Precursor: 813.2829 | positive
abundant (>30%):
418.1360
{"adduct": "[2M+Na]+", "formula": "C19H20F3N3O3", "precursor_ion": "C38H40F6N6NaO6+", "instrument": "Bruker timsTOF Pro 2", "collision_energy": "40 eV", "ccs": "268.0"}
